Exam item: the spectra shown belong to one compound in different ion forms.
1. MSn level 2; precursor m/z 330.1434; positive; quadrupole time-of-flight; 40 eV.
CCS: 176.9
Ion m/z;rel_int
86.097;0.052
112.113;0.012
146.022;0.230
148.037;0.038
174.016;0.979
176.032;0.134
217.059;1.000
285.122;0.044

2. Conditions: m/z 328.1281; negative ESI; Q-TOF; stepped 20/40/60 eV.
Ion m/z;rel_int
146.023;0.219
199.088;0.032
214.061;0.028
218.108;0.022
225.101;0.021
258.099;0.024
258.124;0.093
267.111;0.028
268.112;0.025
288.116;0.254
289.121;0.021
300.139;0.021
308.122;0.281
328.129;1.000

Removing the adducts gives 329.1361 from 330.1434 as [M+H]+; 329.1354 from 328.1281 as [M-H]-.
Formula	C15H18F3N3O2
Fragments	from the [M-H]- precursor, 308.122 C15H16F2N3O2-, 288.116 C15H15FN3O2-, 258.124 C14H16N3O2-, 199.088 C12H11N2O-, 146.023 C6H3F3N-
Smiles	C(F)(F)(F)c1cncc(C(=O)N2CCNC(=O)C2CC(C)C)c1
Name	3-(2-methylpropyl)-4-[5-(trifluoromethyl)pyridine-3-carbonyl]piperazin-2-one
